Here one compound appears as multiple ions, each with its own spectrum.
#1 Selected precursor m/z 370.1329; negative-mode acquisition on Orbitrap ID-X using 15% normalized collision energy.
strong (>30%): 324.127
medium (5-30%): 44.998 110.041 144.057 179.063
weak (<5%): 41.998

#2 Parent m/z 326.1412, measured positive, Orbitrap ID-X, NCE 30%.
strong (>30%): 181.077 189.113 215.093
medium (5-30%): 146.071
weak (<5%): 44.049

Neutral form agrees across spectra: 325.1347 from 370.1329 as [M+HCOO]-; 325.1339 from 326.1412 as [M+H]+.
Which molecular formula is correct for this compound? C17H16FN5O. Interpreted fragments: from the [M+H]+ precursor, 215.093 C11H11N4O+, 189.113 C10H13N4+, 181.077 C9H10FN2O+, 146.071 C8H8N3+. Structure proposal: O=C(NCCn1ccc(-c2ccccn2)n1)Nc1ccc(F)cc1.
